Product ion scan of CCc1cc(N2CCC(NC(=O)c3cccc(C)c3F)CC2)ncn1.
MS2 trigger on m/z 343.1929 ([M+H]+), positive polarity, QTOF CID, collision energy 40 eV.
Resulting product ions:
109.046 | 4.1 "C7H6F+" / 124.088 | 7.2 / 136.088 | 84.3 / 137.041 | 100.0 "C8H6FO+" / 162.103 | 12.2 / 190.135 | 42.5 / 220.114 | 3.2 "C13H15FNO+" / 343.194 | 22.1 "C19H24FN4O+"
